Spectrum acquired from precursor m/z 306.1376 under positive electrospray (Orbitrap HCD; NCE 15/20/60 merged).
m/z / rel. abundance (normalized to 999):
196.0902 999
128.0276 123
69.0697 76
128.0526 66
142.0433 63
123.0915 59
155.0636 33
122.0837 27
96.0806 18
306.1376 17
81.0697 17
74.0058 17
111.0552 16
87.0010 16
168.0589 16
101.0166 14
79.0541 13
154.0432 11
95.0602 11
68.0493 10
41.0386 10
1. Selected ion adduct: [M+H]+
2. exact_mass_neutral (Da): 305.1310
3. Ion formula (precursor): C14H20N5OS+
4. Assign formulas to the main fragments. 196.0902 C9H14N3S+; 128.0276 C4H6N3S+; 69.0697 C5H9+
5. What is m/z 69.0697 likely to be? C5H9+
6. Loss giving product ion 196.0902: C5H6N2O
7. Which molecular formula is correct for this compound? C14H19N5OS
8. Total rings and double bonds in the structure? 8
9. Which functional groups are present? aniline nitrogen; piperidine
10. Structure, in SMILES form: Cc1ccc(OCC2CCN(c3nc(C)ns3)CC2)nn1
